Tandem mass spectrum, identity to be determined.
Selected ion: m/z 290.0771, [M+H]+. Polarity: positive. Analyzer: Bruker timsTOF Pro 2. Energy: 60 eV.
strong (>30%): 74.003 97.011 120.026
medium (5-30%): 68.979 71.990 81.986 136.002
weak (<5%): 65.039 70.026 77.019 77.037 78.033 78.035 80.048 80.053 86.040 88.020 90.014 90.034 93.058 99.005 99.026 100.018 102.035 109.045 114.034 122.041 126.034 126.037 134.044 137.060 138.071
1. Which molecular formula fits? C11H13F2N3O2S
2. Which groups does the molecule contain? amide
3. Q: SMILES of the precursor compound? O=C(c1snnc1C1CC1)N1CCOCC(F)(F)C1
